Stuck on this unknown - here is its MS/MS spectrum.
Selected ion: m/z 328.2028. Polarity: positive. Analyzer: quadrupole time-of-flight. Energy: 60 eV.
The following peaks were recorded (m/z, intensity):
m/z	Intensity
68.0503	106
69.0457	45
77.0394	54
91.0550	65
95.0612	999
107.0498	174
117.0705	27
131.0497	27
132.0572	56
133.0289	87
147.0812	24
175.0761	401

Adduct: [M+H]+
Neutral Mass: 327.1947
Formula: C19H25N3O2
Groups: amide, benzene ring, pyrazole
Smiles: CC(NC(=O)c1ccc2c(c1)C(C)(C)CO2)c1cnn(C(C)C)c1
